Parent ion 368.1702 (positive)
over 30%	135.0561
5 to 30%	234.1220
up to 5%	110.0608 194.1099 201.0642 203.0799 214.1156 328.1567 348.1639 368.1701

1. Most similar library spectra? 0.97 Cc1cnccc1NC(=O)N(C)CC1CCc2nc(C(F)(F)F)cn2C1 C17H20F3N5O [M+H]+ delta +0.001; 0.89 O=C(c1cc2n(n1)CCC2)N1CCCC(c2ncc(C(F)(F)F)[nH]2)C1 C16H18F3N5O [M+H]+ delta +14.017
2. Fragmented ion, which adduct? [M+H]+
3. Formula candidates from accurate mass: C16H27F2NO4S (+0.1 ppm), C14H21F4N5O2 (-0.6 ppm), C17H20F3N5O (+2.5 ppm), C16H31Cl2N3S (+3.7 ppm), C19H21N5O3 (-4.1 ppm); 57 CHNOPSFCl formulas within 10 ppm
4. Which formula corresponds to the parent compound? C17H20F3N5O
5. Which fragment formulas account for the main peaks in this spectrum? 234.1220 C10H15F3N3+; 135.0561 C7H7N2O+
6. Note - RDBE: 9
7. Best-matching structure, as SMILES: Cc1cc(NC(=O)N(C)CC2CCc3nc(C(F)(F)F)cn3C2)ccn1
8. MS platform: Bruker timsTOF Pro 2
9. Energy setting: 40 eV
10. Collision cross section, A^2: 177.7
